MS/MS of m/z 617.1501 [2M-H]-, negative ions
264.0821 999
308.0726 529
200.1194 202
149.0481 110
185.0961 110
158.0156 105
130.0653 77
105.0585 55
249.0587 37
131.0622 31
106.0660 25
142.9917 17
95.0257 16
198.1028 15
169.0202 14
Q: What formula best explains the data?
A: C13H15N3O4S
Q: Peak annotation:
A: 105.0585 C7H7N-
Q: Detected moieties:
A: carboxylic acid, aniline nitrogen, sulfonamide, benzene ring, imidazole
Q: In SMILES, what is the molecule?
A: Cc1cc(NS(=O)(=O)c2cn(C)c(C)n2)ccc1C(=O)O
Q: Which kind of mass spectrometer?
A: Bruker timsTOF Pro 2
Q: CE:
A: 60 eV
Q: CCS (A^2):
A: 228.1
